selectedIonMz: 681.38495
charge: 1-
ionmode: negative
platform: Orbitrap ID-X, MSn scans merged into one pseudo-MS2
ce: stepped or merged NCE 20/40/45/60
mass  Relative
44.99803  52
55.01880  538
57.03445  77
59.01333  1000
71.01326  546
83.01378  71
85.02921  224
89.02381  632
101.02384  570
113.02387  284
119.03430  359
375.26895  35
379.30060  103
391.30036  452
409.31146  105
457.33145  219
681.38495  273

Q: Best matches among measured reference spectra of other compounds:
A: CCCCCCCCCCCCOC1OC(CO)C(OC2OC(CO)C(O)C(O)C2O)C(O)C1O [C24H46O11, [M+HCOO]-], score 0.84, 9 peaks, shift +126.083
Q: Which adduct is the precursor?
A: [M-H]-
Q: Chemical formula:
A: C36H58O12
Q: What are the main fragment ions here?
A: 119.03430 C4H7O4-; 113.02387 C5H5O3-; 101.02384 C4H5O3-; 89.02381 C3H5O3-; 85.02921 C4H5O2-; 71.01326 C3H3O2-; 59.01333 C2H3O2-; 55.01880 C3H3O-
Q: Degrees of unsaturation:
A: 8
Q: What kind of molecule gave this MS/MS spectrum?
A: Steroids and steroid derivatives
Q: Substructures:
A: carboxylic acid, alcohol, glycoside
Q: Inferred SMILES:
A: CC1(C)CCC2(C(=O)O)C(O)CC3(C)C(=CCC4C5(C)CC(O)C(OC6OC(CO)C(O)C(O)C6O)C(CO)(CO)C5CCC43C)C2C1
